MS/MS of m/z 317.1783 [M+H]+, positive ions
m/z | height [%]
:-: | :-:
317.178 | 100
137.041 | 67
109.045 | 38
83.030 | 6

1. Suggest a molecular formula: C17H21FN4O
2. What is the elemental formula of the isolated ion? C17H22FN4O+
3. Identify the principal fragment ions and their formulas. 137.041 C8H6FO+; 109.045 C7H6F+
4. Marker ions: 109.045 = fluorobenzyl
5. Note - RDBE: 9
6. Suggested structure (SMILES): C(c1nnc2n1CCN(C(=O)c1ccc(F)cc1C)C2)C(C)C
7. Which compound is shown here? 7-(4-fluoro-2-methylbenzoyl)-3-(2-methylpropyl)-5H,6H,7H,8H-[1,2,4]triazolo[4,3-a]pyrazine
8. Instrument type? Bruker timsTOF Pro 2
9. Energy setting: 20/40/60 eV combined
10. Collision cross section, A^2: 177.7
